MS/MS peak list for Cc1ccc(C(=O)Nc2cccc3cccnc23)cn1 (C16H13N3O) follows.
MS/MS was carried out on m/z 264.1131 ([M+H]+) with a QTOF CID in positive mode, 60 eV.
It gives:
above 30% of base peak:
92.0500 [C6H6N+] / 65.0389
5-30%:
101.0387 / 128.0499 [C9H6N+] / 77.0386 [C6H5+] / 75.0231 [C6H3+] / 120.0448 [C7H6NO+]
below 5%:
102.0355 [C7H4N+]
CCS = 159.5
